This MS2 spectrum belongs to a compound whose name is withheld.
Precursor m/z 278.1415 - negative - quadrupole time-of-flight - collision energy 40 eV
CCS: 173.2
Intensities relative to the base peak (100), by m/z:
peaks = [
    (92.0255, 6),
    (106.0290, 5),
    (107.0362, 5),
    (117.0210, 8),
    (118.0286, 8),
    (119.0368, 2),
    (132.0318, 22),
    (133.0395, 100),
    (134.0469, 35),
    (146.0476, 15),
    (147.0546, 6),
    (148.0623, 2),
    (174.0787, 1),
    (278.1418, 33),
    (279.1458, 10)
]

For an [M-H]- ion, the uncharged species has mass 278.1415 + 1.0073 = 279.1488 Da.
The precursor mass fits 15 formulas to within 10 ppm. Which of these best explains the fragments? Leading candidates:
C16H17N5 +1.4 ppm, 96%
C8H18F5N5 +1.9 ppm, 51%
C13H18FN5O -2.7 ppm, 96%
C15H21NO4 +6.2 ppm, 20%
Coverage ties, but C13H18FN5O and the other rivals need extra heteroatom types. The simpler C16H17N5 is right (+1.4 ppm; RDBE 11).
Can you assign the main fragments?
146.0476 C6H4N5-, loss of C10H12
134.0469 C5H4N5-, loss of C11H12; deprotonated adenine
133.0395 C5H3N5-, loss of C11H13
132.0318 C5H2N5-, loss of C11H14
118.0286 C5H2N4-, loss of C11H14N
Annotated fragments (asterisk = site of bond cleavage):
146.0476 *CNc1ncnc2nc[nH]c12
134.0469 *Nc1ncnc2nc[nH]c12
133.0395 *Nc1ncnc2nc[nH]c12
132.0318 *Nc1ncnc2nc[nH]c12
Answer: C16H17N5, c1ccc2c(c1)CCC(CNc1ncnc3nc[nH]c13)C2
